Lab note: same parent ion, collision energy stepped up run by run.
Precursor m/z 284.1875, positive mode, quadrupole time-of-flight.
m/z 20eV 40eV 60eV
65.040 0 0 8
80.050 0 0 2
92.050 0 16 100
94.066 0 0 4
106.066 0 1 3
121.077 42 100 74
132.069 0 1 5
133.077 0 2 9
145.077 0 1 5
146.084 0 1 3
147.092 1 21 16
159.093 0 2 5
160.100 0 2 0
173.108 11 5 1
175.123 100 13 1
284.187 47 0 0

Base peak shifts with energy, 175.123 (C11H15N2+) first, then 92.050 (C6H6N+) at the top of the ramp.
adduct: [M+H]+
fragments: 175.123 C11H15N2+; 173.108 C11H13N2+; 147.092 C9H11N2+; 121.077 C7H9N2+; 92.050 C6H6N+
formula: C16H21N5
smiles: Cc1cccc(N2CCC(N(C)c3cccnn3)CC2)n1
